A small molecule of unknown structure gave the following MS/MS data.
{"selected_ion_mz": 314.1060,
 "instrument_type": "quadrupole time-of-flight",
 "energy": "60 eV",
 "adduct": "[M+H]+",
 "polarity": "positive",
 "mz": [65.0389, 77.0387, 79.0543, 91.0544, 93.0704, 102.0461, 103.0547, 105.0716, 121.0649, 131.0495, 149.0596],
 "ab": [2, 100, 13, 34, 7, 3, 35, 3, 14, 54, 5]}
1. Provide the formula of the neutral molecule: C14H19NO5S
2. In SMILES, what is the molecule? CCC1(O)CN(S(=O)(=O)c2cc(C(=O)O)c(C)cc2C)C1
